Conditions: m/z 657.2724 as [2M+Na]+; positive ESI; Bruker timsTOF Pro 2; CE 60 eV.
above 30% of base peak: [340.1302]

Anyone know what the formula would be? C13H23N3O4S. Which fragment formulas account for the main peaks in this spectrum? 340.1302 C13H23N3NaO4S+. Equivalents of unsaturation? 4. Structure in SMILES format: COC1CC(CO)N(S(=O)(=O)c2cn(CC(C)C)cn2)C1.
